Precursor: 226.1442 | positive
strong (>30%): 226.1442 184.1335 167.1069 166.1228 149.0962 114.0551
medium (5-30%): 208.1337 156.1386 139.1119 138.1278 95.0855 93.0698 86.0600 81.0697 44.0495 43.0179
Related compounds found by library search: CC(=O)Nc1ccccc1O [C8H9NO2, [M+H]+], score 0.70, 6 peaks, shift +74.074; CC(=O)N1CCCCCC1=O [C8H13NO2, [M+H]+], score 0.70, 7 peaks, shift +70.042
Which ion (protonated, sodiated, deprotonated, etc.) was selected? [M+H-H2O]+
Molecular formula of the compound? C12H21NO4
Formula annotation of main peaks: 184.1335 C10H18NO2+, 167.1069 C10H15O2+, 166.1228 C10H16NO+, 149.0962 C10H13O+, 139.1119 C9H15O+, 114.0551 C5H8NO2+, 44.0495 C2H6N+, 43.0179 C2H3O+
Identify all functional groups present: carboxylic acid, amide, ketone
Which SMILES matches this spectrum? CC(=O)NC(C)C(=O)CCCCC(C)C(=O)O
Instrument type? Orbitrap ID-X, MSn scans merged into one pseudo-MS2
Collision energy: stepped or merged NCE 15/20/40/60
